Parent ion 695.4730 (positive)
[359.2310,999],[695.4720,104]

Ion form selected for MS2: [2M+Na]+
Calc. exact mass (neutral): 336.2413
Molecular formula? C19H32N2O3
How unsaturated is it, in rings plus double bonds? 5
Instrument: Bruker timsTOF Pro 2
CE: 20 eV
CCS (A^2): 264.1
